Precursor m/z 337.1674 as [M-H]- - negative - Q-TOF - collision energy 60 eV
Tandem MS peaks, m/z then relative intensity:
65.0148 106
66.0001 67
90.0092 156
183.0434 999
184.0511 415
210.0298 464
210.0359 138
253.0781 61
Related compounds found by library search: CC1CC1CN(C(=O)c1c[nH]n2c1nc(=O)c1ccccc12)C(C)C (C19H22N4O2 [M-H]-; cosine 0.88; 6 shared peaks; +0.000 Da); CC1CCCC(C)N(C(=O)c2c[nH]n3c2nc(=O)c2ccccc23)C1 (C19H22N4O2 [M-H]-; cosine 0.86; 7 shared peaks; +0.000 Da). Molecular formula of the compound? C19H22N4O2. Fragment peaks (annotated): 210.0298 C11H4N3O2-, 184.0511 C10H6N3O-. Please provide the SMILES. CCC1CCCCCN1C(=O)c1c[nH]n2c1nc(=O)c1ccccc12.
